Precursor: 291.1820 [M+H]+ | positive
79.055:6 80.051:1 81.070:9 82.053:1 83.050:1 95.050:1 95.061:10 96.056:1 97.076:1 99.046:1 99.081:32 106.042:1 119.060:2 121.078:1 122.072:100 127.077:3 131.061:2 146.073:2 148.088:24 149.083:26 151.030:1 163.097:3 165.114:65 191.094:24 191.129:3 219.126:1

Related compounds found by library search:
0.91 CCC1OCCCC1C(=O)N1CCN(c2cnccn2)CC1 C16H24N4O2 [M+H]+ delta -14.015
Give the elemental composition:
C15H22N4O2
Which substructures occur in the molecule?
amide, piperazine
Structure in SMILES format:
CC1OCCCC1C(=O)N1CCN(c2cnccn2)CC1
Proper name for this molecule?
2-[4-(2-methyloxane-3-carbonyl)piperazin-1-yl]pyrazine
Instrument:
Bruker timsTOF Pro 2
Energy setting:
40 eV
Collision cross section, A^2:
168.1
